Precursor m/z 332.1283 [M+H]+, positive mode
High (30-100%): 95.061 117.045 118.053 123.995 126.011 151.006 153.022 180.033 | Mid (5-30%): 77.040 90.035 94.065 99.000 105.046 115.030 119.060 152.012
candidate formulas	C11H26NO6PS (-2.5 ppm), C16H18ClN5O (+3.1 ppm), C14H22FN3OS2 (+6.6 ppm), C8H19F2N7O3S (-8.4 ppm), C17H13N7O (+8.7 ppm); 61 CHNOPSFCl formulas within 10 ppm
formula	C16H18ClN5O
fragments	180.033 C8H7ClN3+; 153.022 C7H6ClN2+; 151.006 C7H4ClN2+; 126.011 C6H5ClN+; 123.995 C6H3ClN+; 118.053 C7H6N2+; 117.045 C7H5N2+; 95.061 C5H7N2+
smiles	Cc1c(Cl)cnc(N2CC(CO)C(c3cnn(C)c3)C2)c1C#N
instrument	Bruker timsTOF Pro 2
collision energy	60 eV
ccs	181.1
